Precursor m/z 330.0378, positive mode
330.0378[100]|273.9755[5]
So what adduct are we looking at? [M+H]+
Which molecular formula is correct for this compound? C11H16BrN5S
What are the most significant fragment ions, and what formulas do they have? 273.9755 C7H9BrN5S+
Which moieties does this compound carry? pyrazole, aryl bromide
Putative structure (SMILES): Cc1c(Br)c(-c2nnc(NCC(C)C)s2)nn1C
Instrument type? Orbitrap ID-X
Which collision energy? NCE 20
